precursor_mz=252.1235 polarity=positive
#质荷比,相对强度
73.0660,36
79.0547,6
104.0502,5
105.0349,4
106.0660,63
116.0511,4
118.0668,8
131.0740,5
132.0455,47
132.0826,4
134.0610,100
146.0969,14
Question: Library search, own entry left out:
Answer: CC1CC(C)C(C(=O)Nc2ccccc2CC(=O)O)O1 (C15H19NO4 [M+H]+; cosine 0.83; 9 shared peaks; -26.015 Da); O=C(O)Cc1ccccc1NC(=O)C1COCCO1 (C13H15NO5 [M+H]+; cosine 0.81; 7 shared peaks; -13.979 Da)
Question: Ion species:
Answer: [M+H]+
Question: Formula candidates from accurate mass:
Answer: C13H17NO4 (+1.9 ppm), C10H18FNO5 (-2.7 ppm), C11H19F2NOS (+2.7 ppm), C14H13N5 (-3.5 ppm); 9 CHNOPSFCl formulas within 10 ppm
Question: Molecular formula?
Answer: C13H17NO4
Question: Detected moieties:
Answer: carboxylic acid; amide; methoxy; benzene ring
Question: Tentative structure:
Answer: CCC(OC)C(=O)Nc1ccccc1CC(=O)O
Question: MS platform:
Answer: Bruker timsTOF Pro 2
Question: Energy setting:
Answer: 40 eV
Question: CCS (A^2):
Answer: 153.5
